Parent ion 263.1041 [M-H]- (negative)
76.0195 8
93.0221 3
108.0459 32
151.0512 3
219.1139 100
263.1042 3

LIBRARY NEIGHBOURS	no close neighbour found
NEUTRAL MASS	264.1110
CANDIDATE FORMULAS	C13H16N2O4 (+1.4 ppm), C12H21ClO4 (-5.5 ppm), C8H16F4N2O3 (+6.3 ppm); 17 CHNOPSFCl formulas within 10 ppm
FORMULA	C13H16N2O4
SMILES	COc1ccc(C(=O)N2CCCC2CC(=O)O)cn1
INSTRUMENT	Bruker timsTOF Pro 2
COLLISION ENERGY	20/40/60 eV combined
CCS	166.0
